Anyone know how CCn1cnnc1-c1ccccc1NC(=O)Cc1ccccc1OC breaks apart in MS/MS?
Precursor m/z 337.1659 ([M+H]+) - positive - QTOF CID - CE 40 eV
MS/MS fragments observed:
189.114 (100.0%) [C10H13N4+] 161.083 (53.8%) [C8H9N4+] 121.065 (11.9%) [C8H9O+] 160.075 (10.4%) 91.054 (9.5%) [C7H7+] 119.060 (4.8%) 134.072 (3.5%)
Collision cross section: 175.1
